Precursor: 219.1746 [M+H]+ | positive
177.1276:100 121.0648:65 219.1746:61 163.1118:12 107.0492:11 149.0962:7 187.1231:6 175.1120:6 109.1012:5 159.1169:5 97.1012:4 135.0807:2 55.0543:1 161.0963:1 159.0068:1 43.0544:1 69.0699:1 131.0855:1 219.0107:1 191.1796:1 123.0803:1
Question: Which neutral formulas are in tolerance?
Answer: C15H22O (+1.2 ppm), C12H23FO2 (-4.1 ppm)
Question: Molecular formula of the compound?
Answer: C15H22O
Question: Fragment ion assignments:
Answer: 177.1276 C12H17O+, 163.1118 C11H15O+, 149.0962 C10H13O+, 121.0648 C8H9O+, 107.0492 C7H7O+
Question: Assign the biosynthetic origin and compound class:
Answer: Terpenoids > Sesquiterpenoids > Aristolane sesquiterpenoids
Question: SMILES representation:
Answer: CC1CCCC2=CC(=O)C3C(C3(C)C)C21C
Question: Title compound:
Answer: Aristolone
Question: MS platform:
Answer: Orbitrap ID-X
Question: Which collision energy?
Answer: 20% (normalized)
